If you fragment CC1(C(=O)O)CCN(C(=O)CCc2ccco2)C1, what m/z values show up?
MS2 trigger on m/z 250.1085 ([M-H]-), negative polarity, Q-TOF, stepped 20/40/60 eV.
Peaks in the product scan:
93.034|7,95.050|81,128.072|100,206.118|16,250.108|72
Ion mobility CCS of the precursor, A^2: 173.8
